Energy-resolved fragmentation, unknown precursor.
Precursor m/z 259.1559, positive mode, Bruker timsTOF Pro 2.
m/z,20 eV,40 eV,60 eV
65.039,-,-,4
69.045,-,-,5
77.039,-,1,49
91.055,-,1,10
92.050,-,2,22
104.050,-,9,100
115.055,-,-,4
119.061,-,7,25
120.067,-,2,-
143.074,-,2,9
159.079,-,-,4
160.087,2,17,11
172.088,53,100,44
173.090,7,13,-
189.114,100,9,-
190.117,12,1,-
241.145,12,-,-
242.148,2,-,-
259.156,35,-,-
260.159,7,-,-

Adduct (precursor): [M+H]+. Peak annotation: 241.145 C14H17N4+; 189.114 C10H13N4+; 172.088 C10H10N3+; 160.087 C9H10N3+; 77.039 C6H5+. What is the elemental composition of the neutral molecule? C14H18N4O. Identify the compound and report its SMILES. CCCC(=O)NCCc1nc(-c2ccccc2)n[nH]1.
